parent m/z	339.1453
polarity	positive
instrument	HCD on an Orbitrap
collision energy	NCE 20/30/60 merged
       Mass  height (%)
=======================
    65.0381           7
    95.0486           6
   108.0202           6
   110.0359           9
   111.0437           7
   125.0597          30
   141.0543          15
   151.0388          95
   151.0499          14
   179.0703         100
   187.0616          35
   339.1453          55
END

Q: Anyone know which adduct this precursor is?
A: [M+H]+
Q: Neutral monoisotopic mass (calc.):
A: 338.1379
Q: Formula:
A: C18H18N4O3
Q: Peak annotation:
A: 187.0616 C9H7N4O+; 179.0703 C10H11O3+; 151.0388 C8H7O3+
Q: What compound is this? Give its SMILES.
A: CCOc1ccc(C(=O)Nc2cccc(-c3ncn[nH]3)c2)cc1OC
